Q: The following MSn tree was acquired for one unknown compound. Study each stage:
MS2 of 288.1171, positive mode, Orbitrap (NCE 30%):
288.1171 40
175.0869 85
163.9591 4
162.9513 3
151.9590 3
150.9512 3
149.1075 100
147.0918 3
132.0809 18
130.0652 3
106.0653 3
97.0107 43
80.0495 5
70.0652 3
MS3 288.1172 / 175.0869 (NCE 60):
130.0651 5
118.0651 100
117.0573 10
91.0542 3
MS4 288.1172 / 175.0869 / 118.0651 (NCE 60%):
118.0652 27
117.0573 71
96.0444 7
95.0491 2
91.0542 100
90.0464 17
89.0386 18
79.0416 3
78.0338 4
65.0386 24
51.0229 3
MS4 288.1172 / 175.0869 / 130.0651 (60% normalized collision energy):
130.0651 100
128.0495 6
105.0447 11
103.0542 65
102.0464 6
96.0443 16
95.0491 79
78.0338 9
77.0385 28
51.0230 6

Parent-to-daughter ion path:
C15H18N3OS+, minus C5H7NS gives C10H11N2O+, minus C2H3NO gives C8H8N+
C15H18N3OS+, minus C5H7NS gives C10H11N2O+, minus CH3NO gives C9H8N+
Precursor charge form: [M+H]+. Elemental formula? C15H17N3OS. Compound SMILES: O=C(NCc1ccsc1)N1CCCC1c1cccnc1.
